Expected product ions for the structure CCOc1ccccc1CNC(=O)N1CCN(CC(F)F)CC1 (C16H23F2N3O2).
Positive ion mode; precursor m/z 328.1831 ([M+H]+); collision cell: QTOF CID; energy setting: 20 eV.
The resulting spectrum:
91.0547 38
107.0860 23
135.0808 668
151.1043 999
177.0840 50
CCS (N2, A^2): 177.0
